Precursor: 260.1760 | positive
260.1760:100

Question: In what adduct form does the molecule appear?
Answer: [M+H]+
Question: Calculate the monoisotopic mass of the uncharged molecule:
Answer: 259.1685
Question: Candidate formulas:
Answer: C15H21N3O (+1.0 ppm), C12H22FN3O2 (-3.4 ppm)
Question: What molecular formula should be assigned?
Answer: C15H21N3O
Question: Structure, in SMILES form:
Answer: Cc1cc(CNC(=O)C2CC2)cc(N2CCCC2)n1
Question: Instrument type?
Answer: Orbitrap ID-X
Question: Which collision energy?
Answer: NCE 20
